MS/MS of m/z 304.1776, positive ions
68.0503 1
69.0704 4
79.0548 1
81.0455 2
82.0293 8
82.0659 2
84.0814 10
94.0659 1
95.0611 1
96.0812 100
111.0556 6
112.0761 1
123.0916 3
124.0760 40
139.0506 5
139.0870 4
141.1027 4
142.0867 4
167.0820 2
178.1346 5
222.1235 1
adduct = [M+H]+
formula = C15H21N5O2
fragments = 124.0760 C7H10NO+; 96.0812 C6H10N+; 84.0814 C5H10N+
groups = amide; tertiary amine; pyrrolidine; pyrazole
smiles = Cc1cnn(CC2CCCN2CC(=O)Nc2cc(C)no2)c1
name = N-(3-methyl-1,2-oxazol-5-yl)-2-{2-[(4-methyl-1H-pyrazol-1-yl)methyl]pyrrolidin-1-yl}acetamide
instrument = Bruker timsTOF Pro 2
collision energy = 40 eV
ccs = 175.5
